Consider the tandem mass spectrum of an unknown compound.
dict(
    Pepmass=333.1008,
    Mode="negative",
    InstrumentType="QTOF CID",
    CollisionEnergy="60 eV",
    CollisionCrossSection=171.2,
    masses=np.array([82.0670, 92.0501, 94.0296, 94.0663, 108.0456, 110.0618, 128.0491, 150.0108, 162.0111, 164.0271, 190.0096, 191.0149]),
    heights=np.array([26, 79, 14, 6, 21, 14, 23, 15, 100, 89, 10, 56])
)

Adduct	[M-H]-
Formula	C17H19ClN2O3
Name	2-(5-chloro-1H-indol-3-yl)-1-{2,6-dioxa-9-azaspiro[4.5]decan-9-yl}ethan-1-one
Smiles	O=C(Cc1c[nH]c2ccc(Cl)cc12)N1CCOC2(CCOC2)C1
